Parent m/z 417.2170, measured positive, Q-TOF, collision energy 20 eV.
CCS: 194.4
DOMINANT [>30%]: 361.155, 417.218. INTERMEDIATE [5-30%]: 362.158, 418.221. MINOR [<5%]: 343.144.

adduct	[M+H]+
candidate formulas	C21H28F4N2O2 (+2.5 ppm), C19H25FN8O2 (+3.1 ppm), C24H25FN6 (-6.6 ppm), C14H28N10O3S (+7.4 ppm); 105 CHNOPSFCl formulas within 10 ppm
formula	C21H28F4N2O2
fragments	361.155 C17H21F4N2O2+
neutral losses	C4H8 (butene) to 361.155
groups	amide, tertiary amine, benzene ring, piperidine, trifluoromethyl, aryl fluoride
smiles	CC(C)(C)OC1CC(N2CCC(c3ccc(F)cc3)C(NC(=O)C(F)(F)F)C2)C1
name	N-{1-[3-(tert-butoxy)cyclobutyl]-4-(4-fluorophenyl)piperidin-3-yl}-2,2,2-trifluoroacetamide
